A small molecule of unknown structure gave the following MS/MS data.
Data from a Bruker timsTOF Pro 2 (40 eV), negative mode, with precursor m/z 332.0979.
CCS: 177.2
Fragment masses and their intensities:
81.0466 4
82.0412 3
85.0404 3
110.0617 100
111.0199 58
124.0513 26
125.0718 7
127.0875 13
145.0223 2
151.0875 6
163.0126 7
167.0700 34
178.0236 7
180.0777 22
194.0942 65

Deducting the [M-H]- adduct from the precursor gives 332.0979 + 1.0073 = 333.1052 Da.
10 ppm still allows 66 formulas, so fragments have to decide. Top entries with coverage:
C13H18F2N3O3P -0.6 ppm, 100%
C12H14F3N5O3 +0.9 ppm, 100%
C14H18ClF2N3O2 -1.2 ppm, 100%
C10H19N7O2S2 +3.0 ppm, 100%
C15H13F2N5O2 +4.3 ppm, 100%
Tied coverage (C12H14F3N5O3 / C10H19N7O2S2). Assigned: C12H14F3N5O3 | +0.9 ppm | RDBE 7
Product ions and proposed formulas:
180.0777 C8H10N3O2-, loss of C4H3F3N2O
178.0236 C5H3F3N3O-, loss of C7H10N2O2
163.0126 C5H2F3N2O-, loss of C7H11N3O2
127.0875 C6H11N2O-, loss of C6H2F3N3O2
125.0718 C6H9N2O-, loss of C6H4F3N3O2
124.0513 C5H6N3O-, loss of C7H7F3N2O2
111.0199 C4H3N2O2-, loss of C8H10F3N3O
110.0617 C6H8NO-, loss of C6H5F3N4O2
85.0404 C3H5N2O-, loss of C9H8F3N3O2
Substructure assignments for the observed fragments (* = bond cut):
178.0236 *NC(C)c1nc(C(F)(F)F)no1
163.0126 *C(C)c1nc(C(F)(F)F)no1
127.0875 *Nc1cc(C(C)C)on1
125.0718 *Nc1cc(C(C)C)on1
Best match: CC(C)c1cc(NC(=O)NC(C)c2nc(C(F)(F)F)no2)no1 [C12H14F3N5O3]
